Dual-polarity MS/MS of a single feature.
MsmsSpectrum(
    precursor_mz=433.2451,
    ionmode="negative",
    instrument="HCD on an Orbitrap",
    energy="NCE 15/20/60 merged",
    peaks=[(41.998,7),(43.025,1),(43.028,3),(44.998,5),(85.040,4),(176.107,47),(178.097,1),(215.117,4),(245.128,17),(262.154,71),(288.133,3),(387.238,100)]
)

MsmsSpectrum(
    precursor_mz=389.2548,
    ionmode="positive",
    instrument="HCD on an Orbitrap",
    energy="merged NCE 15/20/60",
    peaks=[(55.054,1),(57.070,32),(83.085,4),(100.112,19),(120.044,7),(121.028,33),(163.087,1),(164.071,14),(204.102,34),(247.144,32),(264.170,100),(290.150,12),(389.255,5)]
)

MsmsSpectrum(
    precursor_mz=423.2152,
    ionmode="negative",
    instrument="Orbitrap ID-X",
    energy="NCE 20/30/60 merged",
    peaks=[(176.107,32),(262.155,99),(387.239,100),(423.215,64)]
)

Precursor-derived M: 388.2469 from 433.2451 as [M+HCOO]-, 388.2475 from 389.2548 as [M+H]+, 388.2458 from 423.2152 as [M+Cl]-.
Formula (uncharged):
C21H32N4O3
Which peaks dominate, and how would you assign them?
from the [M+H]+ precursor, 264.170 C14H22N3O2+; 247.144 C14H19N2O2+; 204.102 C12H14NO2+; 100.112 C6H14N+; 57.070 C4H9+
Compound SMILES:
CC(C)(C)C(=O)Nc1ccc(C(=O)NCCNC(=O)NC2CCCCC2)cc1
